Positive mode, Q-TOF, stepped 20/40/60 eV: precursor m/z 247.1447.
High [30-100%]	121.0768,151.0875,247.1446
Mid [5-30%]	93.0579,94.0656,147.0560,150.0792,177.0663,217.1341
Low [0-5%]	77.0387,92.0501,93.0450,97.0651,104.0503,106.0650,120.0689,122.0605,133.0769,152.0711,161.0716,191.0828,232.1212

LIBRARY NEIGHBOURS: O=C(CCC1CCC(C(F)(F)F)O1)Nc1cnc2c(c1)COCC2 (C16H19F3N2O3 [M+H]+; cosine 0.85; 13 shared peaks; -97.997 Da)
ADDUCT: [M+H]+
CANDIDATE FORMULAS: C7H18N8S (-0.4 ppm), C11H19FN2O3 (-2.2 ppm), C14H18N2O2 (+2.4 ppm), C13H23ClO2 (-5.0 ppm), C9H19ClN6 (+5.9 ppm); 8 CHNOPSFCl formulas within 10 ppm
FORMULA: C14H18N2O2
PRECURSOR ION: C14H19N2O2+
SMILES: CC1(C)CC1C(=O)Nc1cnc2c(c1)COCC2
